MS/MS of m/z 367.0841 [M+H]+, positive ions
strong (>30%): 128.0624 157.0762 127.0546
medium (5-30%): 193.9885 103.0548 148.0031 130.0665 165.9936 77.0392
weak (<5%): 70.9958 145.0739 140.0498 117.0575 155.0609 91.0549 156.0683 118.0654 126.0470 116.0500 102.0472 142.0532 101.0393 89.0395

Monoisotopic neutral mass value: 366.0762
Anyone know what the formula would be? C16H13F3N4OS
Assign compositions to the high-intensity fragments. 193.9885 C6H3F3NOS+, 165.9936 C5H3F3NS+, 157.0762 C10H9N2+, 148.0031 C5H4F2NS+, 140.0498 C10H6N+
Annotated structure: Cc1nc(C(F)(F)F)sc1C(=O)NCc1ccc(-c2ccn[nH]2)cc1
Substance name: 4-methyl-N-{[4-(1H-pyrazol-5-yl)phenyl]methyl}-2-(trifluoromethyl)-1,3-thiazole-5-carboxamide
Instrument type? Bruker timsTOF Pro 2
Which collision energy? 60 eV
Collision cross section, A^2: 197.4
